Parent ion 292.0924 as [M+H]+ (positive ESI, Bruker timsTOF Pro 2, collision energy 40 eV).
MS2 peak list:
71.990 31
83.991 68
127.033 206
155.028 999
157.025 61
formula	C14H14FN3OS
name	N-ethyl-4-(4-fluoro-2,3-dihydro-1H-indole-1-carbonyl)-1,3-thiazol-2-amine
smiles	CCNc1nc(C(=O)N2CCc3c(F)cccc32)cs1
